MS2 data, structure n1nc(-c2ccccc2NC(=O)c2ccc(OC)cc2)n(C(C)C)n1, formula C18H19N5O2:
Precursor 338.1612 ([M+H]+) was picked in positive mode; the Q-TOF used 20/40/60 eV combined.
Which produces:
77.040 10
92.026 6
107.050 7
135.045 100
CCS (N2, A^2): 181.8
